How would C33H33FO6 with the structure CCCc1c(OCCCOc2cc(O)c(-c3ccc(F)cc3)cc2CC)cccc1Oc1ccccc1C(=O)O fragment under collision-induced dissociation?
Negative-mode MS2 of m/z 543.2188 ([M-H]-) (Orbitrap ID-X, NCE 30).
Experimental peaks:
ion at 227.1072, 100 C15H15O2- | ion at 230.0741, 6 C17H10O- | ion at 231.0820, 6 C17H11O- | ion at 243.0816, 3 C18H11O- | ion at 271.1130, 33 | ion at 423.1963, 34 | ion at 499.2275, 36 C32H32FO4- | ion at 543.2174, 11 C33H32FO6-
